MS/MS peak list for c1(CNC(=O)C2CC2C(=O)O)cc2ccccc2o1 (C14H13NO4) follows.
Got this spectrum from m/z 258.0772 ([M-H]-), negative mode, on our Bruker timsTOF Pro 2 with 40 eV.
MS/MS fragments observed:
peakList <- data.frame(mz = c(117.034, 108.045, 144.046, 84.045, 146.061, 129.034, 119.050, 214.088),
  i = c(999, 239, 206, 131, 130, 125, 99, 74),
  ion = c("C8H5O-", "C6H6NO-", "C9H6NO-", "C4H6NO-", "C9H8NO-", "C9H5O-", "C8H7O-", "C13H12NO2-"))
Ion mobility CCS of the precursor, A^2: 164.2
